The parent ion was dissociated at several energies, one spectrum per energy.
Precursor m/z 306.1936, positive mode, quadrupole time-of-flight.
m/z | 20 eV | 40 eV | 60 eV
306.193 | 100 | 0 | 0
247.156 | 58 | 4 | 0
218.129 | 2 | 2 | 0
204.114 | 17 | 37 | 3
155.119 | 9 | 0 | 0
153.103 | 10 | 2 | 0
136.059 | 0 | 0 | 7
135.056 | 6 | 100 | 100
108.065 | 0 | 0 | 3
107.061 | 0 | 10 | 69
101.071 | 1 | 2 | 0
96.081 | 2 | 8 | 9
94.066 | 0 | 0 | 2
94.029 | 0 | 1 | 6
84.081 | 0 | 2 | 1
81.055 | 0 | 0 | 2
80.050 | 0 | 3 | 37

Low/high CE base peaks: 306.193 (C15H24N5O2+) / 135.056 (C7H7N2O+).
adduct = [M+H]+
fragments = 247.156 C13H19N4O+, 204.114 C11H14N3O+, 135.056 C7H7N2O+, 107.061 C6H7N2+, 80.050 C5H6N+
formula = C15H23N5O2
smiles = CNC(=O)CN1CCC(NC(=O)c2cnc(C)nc2C)CC1
